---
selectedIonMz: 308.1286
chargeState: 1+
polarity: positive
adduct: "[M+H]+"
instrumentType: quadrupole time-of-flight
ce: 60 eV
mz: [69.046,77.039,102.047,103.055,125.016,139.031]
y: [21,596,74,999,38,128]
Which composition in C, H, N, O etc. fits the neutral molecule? C14H18ClN5O. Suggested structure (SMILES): Clc1ccc(CCn2nnnc2N2CCCOCC2)cc1.
